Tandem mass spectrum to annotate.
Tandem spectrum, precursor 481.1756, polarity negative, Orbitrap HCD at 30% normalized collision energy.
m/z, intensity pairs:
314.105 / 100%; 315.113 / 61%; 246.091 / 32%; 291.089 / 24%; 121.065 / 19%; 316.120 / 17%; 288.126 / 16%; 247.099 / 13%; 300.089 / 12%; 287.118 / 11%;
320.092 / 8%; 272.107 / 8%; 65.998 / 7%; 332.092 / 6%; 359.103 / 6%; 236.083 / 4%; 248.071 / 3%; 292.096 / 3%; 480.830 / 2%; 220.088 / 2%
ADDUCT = [M-H]-
NEUTRAL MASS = 482.1842
PRECURSOR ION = C29H25N2O5-
FRAGMENTS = 315.113 C20H15N2O2-, 291.089 C18H13NO3-, 287.118 C19H15N2O-, 246.091 C17H12NO-, 121.065 C8H9O-
FORMULA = C29H26N2O5
RDBE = 18
SMILES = Cc1noc(-c2ccc(-c3ccc(C4(C(=O)O)CC4)cc3)cc2)c1NC(=O)OC(C)c1ccccc1
